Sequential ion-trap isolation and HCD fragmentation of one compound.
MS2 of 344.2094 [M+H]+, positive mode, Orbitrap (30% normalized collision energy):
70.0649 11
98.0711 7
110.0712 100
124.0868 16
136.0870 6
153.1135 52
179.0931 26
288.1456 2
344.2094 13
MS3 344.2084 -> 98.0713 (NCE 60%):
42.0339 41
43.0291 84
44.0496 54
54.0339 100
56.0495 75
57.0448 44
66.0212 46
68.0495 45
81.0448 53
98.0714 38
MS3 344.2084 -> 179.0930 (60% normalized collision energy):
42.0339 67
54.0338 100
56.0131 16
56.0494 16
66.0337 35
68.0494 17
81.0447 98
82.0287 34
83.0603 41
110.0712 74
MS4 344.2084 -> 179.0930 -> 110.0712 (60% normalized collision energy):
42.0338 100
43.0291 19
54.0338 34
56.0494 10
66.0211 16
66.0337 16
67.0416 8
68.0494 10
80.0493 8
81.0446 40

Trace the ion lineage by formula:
C18H26N5O2+ -(C14H18N2O2)-> C4H8N3+
C18H26N5O2+ -(C10H15NO)-> C8H11N4O+ -(C3H3NO)-> C5H8N3+
{"formula": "C18H25N5O2", "smiles": "CCC(C)Oc1ccc(NC(=O)N2CCCn3nc(N)cc3C2)cc1"}
